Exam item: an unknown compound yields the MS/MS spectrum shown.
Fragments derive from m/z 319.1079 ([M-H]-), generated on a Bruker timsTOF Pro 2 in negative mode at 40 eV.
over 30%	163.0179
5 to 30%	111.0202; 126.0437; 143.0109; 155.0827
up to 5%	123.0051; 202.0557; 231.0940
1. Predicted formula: C14H16F4N2O2
2. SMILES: CCC(CC)(NC(=O)c1ccc(F)cc1C(F)(F)F)C(N)=O
